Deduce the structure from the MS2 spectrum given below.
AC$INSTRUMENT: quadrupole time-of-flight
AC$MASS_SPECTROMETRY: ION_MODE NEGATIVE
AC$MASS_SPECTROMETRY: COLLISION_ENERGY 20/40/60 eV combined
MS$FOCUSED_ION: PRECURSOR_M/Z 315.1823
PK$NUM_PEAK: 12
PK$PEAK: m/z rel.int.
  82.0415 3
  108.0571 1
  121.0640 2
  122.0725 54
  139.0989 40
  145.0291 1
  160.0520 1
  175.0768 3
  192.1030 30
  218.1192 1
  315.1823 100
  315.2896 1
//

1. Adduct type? [M-H]-
2. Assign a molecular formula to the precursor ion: C17H23N4O2-
3. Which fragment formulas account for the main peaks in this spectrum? 192.1030 C11H14NO2-, 139.0989 C6H11N4-, 122.0725 C6H8N3-
4. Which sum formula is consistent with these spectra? C17H24N4O2
5. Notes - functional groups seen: amide, methoxy, benzene ring
6. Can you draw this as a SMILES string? CCC(NC(=O)CC(C)c1cccc(OC)c1)c1nc(C)n[nH]1
